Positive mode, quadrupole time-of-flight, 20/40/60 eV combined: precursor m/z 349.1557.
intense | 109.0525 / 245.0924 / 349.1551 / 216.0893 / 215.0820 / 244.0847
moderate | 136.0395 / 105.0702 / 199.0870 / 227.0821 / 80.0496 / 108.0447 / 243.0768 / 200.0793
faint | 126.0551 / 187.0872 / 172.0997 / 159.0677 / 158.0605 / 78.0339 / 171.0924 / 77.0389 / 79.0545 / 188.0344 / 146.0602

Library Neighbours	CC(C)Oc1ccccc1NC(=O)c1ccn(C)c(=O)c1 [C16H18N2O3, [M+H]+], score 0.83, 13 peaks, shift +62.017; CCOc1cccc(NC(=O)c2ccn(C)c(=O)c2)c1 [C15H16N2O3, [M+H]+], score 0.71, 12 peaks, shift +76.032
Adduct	[M+H]+
Formula	C21H20N2O3
Precursor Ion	C21H21N2O3+
Rdbe	13
Smiles	CC(Oc1ccccc1NC(=O)c1ccn(C)c(=O)c1)c1ccccc1
